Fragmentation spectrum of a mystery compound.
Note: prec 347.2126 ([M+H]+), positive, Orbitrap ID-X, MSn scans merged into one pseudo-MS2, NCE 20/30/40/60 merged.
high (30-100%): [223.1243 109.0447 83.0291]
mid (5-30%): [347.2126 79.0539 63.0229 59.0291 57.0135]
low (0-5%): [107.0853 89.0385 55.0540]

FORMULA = C20H27FN2O2
GROUPS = amide; lactam; benzene ring; aryl fluoride
SMILES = O=C(CCC1CCCC1)NCC1CC(=O)N(Cc2ccc(F)cc2)C1
